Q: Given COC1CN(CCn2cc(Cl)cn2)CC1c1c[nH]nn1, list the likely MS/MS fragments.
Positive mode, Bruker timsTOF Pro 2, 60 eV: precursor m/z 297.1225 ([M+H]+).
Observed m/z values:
65.039[263] [C5H5+];
68.050[184] [C4H6N+];
80.050[1000] [C5H6N+];
82.065[224] [C5H8N+];
91.055[257];
92.050[260] [C6H6N+];
93.057[499] [C6H7N+];
94.066[498] [C6H8N+];
106.066[314] [C7H8N+];
107.061[524] [C6H7N2+];
108.069[237] [C6H8N2+];
117.058[229]
Ion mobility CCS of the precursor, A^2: 165.8
